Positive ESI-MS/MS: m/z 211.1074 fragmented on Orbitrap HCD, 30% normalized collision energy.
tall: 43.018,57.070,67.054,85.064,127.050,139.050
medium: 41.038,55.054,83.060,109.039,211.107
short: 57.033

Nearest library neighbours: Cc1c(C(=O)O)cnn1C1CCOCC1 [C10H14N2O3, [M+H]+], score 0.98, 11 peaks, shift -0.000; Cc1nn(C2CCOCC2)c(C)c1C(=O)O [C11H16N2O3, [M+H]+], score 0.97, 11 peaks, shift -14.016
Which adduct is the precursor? [M+H]+
Candidate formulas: C8H16F2N2S (-0.5 ppm), C10H14N2O3 (-1.5 ppm), C5H15ClN6O (+2.6 ppm)
State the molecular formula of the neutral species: C10H14N2O3
Which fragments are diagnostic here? 57.070 = butyl cation
Candidate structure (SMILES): Cc1nn(C2CCOCC2)cc1C(=O)O
